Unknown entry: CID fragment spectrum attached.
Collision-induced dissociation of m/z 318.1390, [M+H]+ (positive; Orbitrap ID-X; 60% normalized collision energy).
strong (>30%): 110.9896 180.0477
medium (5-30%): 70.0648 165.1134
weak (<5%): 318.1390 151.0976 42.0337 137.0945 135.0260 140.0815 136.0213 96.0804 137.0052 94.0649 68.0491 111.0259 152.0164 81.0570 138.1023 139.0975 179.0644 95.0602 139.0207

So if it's [M+H]+, the molecule itself is 318.1390 - 1.0073 = 317.1317 Da.
Candidates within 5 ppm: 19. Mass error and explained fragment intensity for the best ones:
C7H21ClFN9S +1.3 ppm, 46%
C12H20FN5O2S -1.4 ppm, 100%
C15H19N5OS +2.2 ppm, 100%
C13H24N3O2PS -3.0 ppm, 93%
C14H24ClN3OS -3.6 ppm, 93%
Tie-break: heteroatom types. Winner C15H19N5OS (+2.2 ppm, RDBE 9); runner-up C12H20FN5O2S needs more element kinds.
Assign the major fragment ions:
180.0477 C9H10NOS+, loss of C6H10N4
165.1134 C8H13N4+, loss of C7H7NOS
151.0976 C7H11N4+, loss of C8H9NOS
137.0945 C7H11N3+, loss of C8H9N2OS
110.9896 C5H3OS+, loss of C10H17N5
70.0648 C4H8N+, loss of C11H12N4OS
42.0337 C2H4N+, loss of C13H16N4OS
The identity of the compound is CN(C)c1cc(N2CCN(C(=O)c3cccs3)CC2)cnn1, formula C15H19N5OS.
